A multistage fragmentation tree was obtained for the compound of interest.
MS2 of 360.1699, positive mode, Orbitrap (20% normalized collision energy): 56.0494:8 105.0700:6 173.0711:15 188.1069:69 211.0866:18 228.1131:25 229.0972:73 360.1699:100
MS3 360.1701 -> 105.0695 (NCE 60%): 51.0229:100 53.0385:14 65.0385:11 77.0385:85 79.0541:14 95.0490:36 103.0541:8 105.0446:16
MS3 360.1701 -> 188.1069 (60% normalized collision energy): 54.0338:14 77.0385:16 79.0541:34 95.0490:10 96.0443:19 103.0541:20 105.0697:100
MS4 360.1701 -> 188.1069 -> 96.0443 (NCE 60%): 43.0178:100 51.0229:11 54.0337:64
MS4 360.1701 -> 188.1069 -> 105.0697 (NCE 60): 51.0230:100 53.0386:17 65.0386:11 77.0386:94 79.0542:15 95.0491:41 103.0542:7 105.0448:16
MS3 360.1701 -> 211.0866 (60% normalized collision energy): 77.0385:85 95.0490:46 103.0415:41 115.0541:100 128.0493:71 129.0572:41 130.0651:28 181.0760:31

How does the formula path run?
C22H22N3O2+ -(C14H13N3O2)-> C8H9+
C22H22N3O2+ -(C10H8N2O)-> C12H14NO+ -(C7H8)-> C5H6NO+
C22H22N3O2+ -(C10H8N2O)-> C12H14NO+ -(C4H5NO)-> C8H9+
C22H22N3O2+ -(C9H11NO)-> C13H11N2O+
adduct	[M+H]+
formula	C22H21N3O2
smiles	Cc1ccccc1CC(=O)N1CC(n2nc(-c3ccccc3)ccc2=O)C1
